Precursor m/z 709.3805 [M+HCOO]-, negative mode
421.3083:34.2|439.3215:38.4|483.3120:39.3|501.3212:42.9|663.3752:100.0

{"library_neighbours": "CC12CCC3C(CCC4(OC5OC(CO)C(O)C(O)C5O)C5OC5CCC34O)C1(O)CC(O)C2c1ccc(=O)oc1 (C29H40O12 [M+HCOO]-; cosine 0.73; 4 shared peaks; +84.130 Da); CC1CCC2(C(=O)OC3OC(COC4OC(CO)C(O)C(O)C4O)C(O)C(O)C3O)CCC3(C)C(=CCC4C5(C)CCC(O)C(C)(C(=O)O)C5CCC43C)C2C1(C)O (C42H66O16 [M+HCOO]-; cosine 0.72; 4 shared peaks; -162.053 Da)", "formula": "C36H56O11", "fragments": "663.3752 C36H55O11-; 501.3212 C30H45O6-; 483.3120 C30H43O5-", "np_class": "Terpenoids; Triterpenoids", "name": "Ilexsaponin A1", "smiles": "CC1CCC2(C(=O)OC3OC(CO)C(O)C(O)C3O)CCC3(C)C(=CCC4C5(C)CCC(O)C(C)(C(=O)O)C5CCC43C)C2C1(C)O", "instrument": "Orbitrap ID-X", "collision_energy": "stepped or merged NCE 15/20/60"}
